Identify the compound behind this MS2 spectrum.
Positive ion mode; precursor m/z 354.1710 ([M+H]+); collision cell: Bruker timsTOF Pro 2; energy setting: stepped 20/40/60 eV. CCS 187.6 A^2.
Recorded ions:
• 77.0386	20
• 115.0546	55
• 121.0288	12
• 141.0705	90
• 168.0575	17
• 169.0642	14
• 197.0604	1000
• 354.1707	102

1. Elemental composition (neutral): C21H23NO4
2. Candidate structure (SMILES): CCOC(=O)C1CCN(C(=O)c2ccccc2Oc2ccccc2)CC1
3. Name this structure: ethyl 1-(2-phenoxybenzoyl)piperidine-4-carboxylate
